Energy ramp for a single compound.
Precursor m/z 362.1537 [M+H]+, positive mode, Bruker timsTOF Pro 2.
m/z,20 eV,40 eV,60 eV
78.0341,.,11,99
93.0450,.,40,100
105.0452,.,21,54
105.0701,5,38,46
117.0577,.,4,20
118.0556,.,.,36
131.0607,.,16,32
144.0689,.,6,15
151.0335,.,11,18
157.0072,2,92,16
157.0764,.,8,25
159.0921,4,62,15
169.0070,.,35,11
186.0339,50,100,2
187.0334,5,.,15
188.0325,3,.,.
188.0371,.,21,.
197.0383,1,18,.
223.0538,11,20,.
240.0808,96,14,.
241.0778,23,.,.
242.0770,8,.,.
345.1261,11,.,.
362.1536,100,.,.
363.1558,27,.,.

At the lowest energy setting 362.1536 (C18H24N3O3S+) is the base peak; at the highest, 93.0450 (C5H5N2+) is.
FRAGMENTS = 345.1261 C18H21N2O3S+, 223.0538 C10H11N2O2S+, 169.0070 C6H5N2O2S+, 159.0921 C10H11N2+, 157.0764 C10H9N2+, 157.0072 C5H5N2O2S+, 151.0335 C7H7N2S+, 144.0689 C9H8N2+
FORMULA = C18H23N3O3S
SMILES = NS(=O)(=O)c1cccnc1N1CCC(OCCc2ccccc2)CC1
